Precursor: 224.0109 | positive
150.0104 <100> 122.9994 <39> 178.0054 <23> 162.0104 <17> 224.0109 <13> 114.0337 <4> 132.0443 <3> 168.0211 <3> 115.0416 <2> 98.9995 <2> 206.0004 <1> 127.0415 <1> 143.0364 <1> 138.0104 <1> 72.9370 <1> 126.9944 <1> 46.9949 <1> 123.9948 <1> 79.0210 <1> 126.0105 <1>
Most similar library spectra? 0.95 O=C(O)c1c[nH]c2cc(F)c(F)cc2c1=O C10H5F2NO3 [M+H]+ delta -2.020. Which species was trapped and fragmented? [M+H]+. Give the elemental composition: C10H6ClNO3. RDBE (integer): 8. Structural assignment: O=C(O)c1c[nH]c2ccc(Cl)cc2c1=O. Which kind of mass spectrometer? Orbitrap ID-X. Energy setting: NCE 60%.
